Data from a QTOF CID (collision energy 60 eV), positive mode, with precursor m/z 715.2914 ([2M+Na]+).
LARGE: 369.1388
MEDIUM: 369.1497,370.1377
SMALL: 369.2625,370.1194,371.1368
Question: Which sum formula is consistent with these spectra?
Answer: C16H21F3N2O3
